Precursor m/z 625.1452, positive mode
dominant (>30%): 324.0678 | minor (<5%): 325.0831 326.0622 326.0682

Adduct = [2M+Na]+
Neutral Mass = 301.0784
Formula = C13H16FNO4S
Rdbe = 6
Instrument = Bruker timsTOF Pro 2
Collision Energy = stepped 20/40/60 eV
Ccs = 240.4
